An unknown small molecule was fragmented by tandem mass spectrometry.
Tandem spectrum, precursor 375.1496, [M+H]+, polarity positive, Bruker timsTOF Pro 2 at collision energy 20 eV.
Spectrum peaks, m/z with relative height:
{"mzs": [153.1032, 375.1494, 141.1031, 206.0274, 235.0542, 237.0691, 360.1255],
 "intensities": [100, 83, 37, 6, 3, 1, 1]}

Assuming [M+H]+, what neutral mass results? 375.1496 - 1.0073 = 374.1423 Da.
Taking C18H22N4O3S from the 102 candidates at 10 ppm (+2.8 ppm error, RDBE 10).
MS2 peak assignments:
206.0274 C10H8NO2S+, loss of C8H15N3O
153.1032 C8H13N2O+, loss of C10H10N2O2S
141.1031 C7H13N2O+, loss of C11H10N2O2S
Parts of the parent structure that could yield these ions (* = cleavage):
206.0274 *C(=O)c1sc(-c2ccc(C)o2)nc1C
153.1032 *Cc1c(CC)nn(C)c1OC
141.1031 *c1c(CC)nn(C)c1OC
All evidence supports C18H22N4O3S with the connectivity CCc1nn(C)c(OC)c1CNC(=O)c1sc(-c2ccc(C)o2)nc1C.
